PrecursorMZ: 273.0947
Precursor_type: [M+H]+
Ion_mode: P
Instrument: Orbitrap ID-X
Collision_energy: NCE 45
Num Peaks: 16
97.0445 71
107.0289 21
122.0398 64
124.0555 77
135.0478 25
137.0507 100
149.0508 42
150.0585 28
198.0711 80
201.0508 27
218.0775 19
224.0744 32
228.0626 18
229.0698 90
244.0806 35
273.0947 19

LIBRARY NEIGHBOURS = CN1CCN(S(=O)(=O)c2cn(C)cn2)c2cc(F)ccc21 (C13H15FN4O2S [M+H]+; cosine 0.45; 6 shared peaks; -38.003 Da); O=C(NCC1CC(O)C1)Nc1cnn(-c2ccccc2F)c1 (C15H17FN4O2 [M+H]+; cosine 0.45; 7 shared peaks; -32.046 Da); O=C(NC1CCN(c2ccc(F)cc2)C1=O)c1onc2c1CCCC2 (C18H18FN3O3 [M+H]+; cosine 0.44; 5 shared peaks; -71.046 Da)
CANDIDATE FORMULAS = C14H10F2N4 (+0.3 ppm), C10H15F3O5 (+1.0 ppm), C9H16N6S2 (-1.3 ppm), C11H17ClN4S (+4.3 ppm), C7H17ClN4O5 (-4.9 ppm); 16 CHNOPSFCl formulas within 5 ppm
FORMULA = C14H10F2N4
FRAGMENTS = 97.0445 C6H6F+
GROUPS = benzene ring; aryl fluoride
SMILES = Nc1c(-c2ccc(F)cc2)nnn1-c1ccccc1F
NAME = 1-(2-fluorophenyl)-4-(4-fluorophenyl)-1H-1,2,3-triazol-5-amine
